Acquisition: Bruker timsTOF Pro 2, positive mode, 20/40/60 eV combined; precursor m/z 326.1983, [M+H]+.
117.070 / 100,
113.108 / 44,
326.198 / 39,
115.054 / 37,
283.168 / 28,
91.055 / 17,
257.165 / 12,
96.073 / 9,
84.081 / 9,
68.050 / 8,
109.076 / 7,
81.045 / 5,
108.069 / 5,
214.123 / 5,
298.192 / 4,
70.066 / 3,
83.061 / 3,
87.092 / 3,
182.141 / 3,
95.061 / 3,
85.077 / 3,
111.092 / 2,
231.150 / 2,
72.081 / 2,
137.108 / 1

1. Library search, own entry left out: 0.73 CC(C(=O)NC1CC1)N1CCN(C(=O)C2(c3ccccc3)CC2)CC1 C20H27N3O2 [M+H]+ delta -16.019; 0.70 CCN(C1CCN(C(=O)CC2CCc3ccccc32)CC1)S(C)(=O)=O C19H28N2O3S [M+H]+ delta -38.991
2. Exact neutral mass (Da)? 325.1903
3. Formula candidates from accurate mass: C18H23N5O (+2.3 ppm), C13H23F4N5 (+6.3 ppm), C11H28N5O4P (+9.6 ppm); 21 CHNOPSFCl formulas within 10 ppm
4. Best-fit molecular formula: C18H23N5O
5. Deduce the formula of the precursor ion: C18H24N5O+
6. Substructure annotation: amide, tertiary amine, benzene ring, pyrrolidine
7. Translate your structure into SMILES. CN(C)C1CN(C(=O)C2Cc3ccccc3C2)CC1n1ccnn1
